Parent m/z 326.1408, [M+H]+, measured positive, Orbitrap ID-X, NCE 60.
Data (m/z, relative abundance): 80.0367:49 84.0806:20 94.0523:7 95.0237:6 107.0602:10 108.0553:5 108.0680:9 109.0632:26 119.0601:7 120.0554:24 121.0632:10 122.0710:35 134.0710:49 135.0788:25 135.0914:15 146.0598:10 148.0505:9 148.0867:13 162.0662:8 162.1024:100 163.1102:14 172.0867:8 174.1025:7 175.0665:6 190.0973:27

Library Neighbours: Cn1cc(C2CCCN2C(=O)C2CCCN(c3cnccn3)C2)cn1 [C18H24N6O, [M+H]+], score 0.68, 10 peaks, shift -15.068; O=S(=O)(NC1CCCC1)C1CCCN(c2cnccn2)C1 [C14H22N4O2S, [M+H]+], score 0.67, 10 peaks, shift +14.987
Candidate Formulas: C17H16FN5O (-1.1 ppm), C11H24ClN5O2S (-1.2 ppm), C11H21ClF5N3 (-2.7 ppm), C12H16F5N5 (+2.9 ppm), C12H25ClN3O3P (+4.1 ppm); 20 CHNOPSFCl formulas within 5 ppm
Formula: C17H16FN5O
Precursor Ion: C17H17FN5O+
Fragments: 162.1024 C9H12N3+, 134.0710 C7H8N3+, 80.0367 C4H4N2+
Smiles: Fc1ccccc1-c1noc(-c2cncnc2N2CCCCC2)n1
